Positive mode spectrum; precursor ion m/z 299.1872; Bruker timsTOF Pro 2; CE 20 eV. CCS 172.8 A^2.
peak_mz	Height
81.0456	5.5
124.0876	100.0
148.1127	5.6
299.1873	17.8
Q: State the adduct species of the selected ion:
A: [M+H]+
Q: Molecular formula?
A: C17H22N4O
Q: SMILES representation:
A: CC1CCc2ccccc2N1C(=O)CN(C)Cc1cc[nH]n1
Q: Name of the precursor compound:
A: 1-(2-methyl-1,2,3,4-tetrahydroquinolin-1-yl)-2-{methyl[(1H-pyrazol-3-yl)methyl]amino}ethan-1-one
